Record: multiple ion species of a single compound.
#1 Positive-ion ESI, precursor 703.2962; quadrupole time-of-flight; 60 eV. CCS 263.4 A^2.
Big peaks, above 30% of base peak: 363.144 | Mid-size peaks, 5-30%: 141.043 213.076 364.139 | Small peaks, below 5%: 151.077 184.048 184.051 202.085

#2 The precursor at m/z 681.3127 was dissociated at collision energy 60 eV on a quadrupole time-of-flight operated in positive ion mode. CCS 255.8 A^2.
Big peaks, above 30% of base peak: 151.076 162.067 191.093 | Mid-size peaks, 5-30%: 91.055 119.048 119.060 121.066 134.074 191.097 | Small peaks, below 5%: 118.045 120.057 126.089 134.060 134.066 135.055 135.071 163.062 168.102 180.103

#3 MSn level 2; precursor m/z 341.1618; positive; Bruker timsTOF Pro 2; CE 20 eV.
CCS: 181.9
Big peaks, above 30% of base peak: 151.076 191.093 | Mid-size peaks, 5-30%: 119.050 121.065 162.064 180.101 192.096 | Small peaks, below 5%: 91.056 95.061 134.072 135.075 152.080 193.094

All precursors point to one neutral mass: 340.1535 from 703.2962 as [2M+Na]+, 340.1527 from 681.3127 as [2M+H]+, 340.1545 from 341.1618 as [M+H]+.
Question: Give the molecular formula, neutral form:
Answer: C18H20N4O3
Question: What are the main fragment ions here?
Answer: from the [2M+Na]+ precursor, 363.144 C18H20N4NaO3+; 202.085 C10H13NNaO2+
Question: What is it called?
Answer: 2-(2-methoxyphenyl)-2-({[3-(4-methylpyridin-2-yl)-1,2,4-oxadiazol-5-yl]methyl}amino)ethan-1-ol
Question: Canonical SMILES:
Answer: COc1ccccc1C(CO)NCc1nc(-c2cc(C)ccn2)no1
